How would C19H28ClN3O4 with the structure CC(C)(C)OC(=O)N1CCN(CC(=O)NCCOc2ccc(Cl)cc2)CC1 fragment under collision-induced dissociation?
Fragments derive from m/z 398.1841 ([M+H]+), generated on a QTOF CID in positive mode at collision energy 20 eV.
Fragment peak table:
342.1223 (999, C15H21ClN3O4+), 298.1323 (856, C14H21ClN3O2+), 99.0920 (105, C5H11N2+)
CCS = 201.8
